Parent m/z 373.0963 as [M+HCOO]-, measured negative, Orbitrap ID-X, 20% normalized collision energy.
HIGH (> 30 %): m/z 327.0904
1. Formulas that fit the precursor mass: C18H17ClN2O2 (+0.7 ppm), C15H18ClFN2O3 (-2.7 ppm), C12H21FO7S (-3.4 ppm); 34 CHNOPSFCl formulas within 5 ppm
2. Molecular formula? C18H17ClN2O2
3. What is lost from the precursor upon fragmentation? CH2O2 (formic acid from the adduct) to 327.0904
4. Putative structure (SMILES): Cc1ccc(NC(=O)C2CC2c2ccc(Cl)cc2)cc1C(N)=O
